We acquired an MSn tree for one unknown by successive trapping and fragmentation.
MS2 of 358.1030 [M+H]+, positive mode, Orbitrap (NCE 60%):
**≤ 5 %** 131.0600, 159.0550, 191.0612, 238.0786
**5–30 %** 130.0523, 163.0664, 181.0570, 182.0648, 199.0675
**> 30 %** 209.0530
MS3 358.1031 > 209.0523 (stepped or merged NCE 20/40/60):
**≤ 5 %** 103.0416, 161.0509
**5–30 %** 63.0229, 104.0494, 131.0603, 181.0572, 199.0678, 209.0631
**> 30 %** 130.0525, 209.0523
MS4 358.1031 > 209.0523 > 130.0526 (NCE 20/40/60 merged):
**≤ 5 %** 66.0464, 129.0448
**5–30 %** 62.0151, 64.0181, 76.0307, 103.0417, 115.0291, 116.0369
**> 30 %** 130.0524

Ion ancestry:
C15H18F2N3O3S+ -(C5H11NO2S)-> C10H7F2N2O+ -(C2HF2O)-> C8H6N2+
Formula	C15H17F2N3O3S
Smiles	Cn1c(C(F)F)nc2cc(C(=O)N3CCCS(=O)(=O)CC3)ccc21
